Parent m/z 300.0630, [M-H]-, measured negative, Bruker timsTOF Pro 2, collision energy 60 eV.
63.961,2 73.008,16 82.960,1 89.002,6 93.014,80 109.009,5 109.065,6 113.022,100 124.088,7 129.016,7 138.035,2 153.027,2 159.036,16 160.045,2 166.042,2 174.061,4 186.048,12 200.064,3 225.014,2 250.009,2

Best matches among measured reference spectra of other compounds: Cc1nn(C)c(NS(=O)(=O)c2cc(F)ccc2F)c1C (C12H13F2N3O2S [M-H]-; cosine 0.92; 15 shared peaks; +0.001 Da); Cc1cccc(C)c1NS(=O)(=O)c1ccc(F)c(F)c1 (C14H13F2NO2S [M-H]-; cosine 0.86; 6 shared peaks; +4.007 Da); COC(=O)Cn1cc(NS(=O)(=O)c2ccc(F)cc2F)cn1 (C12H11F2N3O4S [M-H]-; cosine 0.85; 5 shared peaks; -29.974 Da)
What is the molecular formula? C12H13F2N3O2S
Annotation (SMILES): Cc1nn(C)c(NS(=O)(=O)c2cccc(F)c2F)c1C
